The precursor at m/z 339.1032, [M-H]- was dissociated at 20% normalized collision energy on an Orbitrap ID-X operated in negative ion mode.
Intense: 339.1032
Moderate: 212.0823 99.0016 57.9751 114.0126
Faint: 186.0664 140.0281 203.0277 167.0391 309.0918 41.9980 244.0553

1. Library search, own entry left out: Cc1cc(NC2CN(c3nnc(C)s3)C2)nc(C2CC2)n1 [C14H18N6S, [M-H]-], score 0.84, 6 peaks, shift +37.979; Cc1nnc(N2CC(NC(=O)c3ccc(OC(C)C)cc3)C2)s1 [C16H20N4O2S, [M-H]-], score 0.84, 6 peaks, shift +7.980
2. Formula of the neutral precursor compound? C16H16N6OS
3. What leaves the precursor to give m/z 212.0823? C4H5N3S
4. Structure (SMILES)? Cc1nnc(N2CC(NC(=O)c3cccc(-n4cccn4)c3)C2)s1
